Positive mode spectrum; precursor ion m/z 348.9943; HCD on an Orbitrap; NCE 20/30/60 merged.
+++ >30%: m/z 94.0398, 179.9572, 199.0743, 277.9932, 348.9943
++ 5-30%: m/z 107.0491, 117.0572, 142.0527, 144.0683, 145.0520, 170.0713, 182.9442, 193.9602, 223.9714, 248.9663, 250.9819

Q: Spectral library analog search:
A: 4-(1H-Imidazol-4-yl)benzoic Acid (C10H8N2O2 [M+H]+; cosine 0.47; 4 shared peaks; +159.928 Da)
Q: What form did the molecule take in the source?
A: [M+H]+
Q: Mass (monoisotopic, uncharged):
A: 347.9858
Q: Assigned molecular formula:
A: C13H9BrN4O3
Q: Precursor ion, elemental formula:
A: C13H10BrN4O3+
Q: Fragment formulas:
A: 277.9932 C11H9BrN3O+, 250.9819 C10H8BrN2O+, 248.9663 C10H6BrN2O+, 223.9714 C9H7BrNO+, 199.0743 C11H9N3O+, 193.9602 C8H5BrN+, 117.0572 C8H7N+, 94.0398 C4H4N3+
Q: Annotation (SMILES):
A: O=C1CN(N=Cc2ncc(-c3ccc(Br)cc3)o2)C(=O)N1
Q: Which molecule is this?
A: Azumolene
